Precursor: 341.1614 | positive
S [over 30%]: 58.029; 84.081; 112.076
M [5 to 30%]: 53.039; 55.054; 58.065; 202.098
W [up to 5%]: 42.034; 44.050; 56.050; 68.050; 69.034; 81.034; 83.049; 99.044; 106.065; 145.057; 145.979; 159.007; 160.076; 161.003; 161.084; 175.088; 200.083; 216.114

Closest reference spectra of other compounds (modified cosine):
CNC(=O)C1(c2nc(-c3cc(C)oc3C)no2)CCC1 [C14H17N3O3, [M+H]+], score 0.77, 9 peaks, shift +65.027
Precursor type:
[M+H]+
Identify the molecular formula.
C18H20N4O3
Fragment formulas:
112.076 C6H10NO+, 84.081 C5H10N+, 58.065 C3H8N+, 58.029 C2H4NO+, 55.054 C4H7+
double_bond_equivalents:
11
Resolved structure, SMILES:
c1cc(N2CCCC2=O)ccc1-c1noc(C2(C(=O)NC)CCC2)n1
Which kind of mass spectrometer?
Orbitrap ID-X
Which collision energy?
NCE 60
